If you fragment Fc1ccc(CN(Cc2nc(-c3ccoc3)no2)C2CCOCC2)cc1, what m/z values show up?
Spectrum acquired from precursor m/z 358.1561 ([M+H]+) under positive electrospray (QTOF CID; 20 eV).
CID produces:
109.045 19 C7H6F+
178.103 3 C11H13FN+
222.130 100 C13H17FNO+
358.155 2 C19H21FN3O3+
